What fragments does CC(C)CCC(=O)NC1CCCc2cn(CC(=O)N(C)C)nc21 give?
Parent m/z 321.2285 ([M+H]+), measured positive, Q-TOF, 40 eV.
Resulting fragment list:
intense: 206.129 [C11H16N3O+] / 133.076 [C8H9N2+] | moderate: 86.060 [C4H8NO+] / 135.092 [C8H11N2+] | faint: 106.065 [C7H8N+] / 161.072 [C9H9N2O+] / 79.054 [C6H7+]
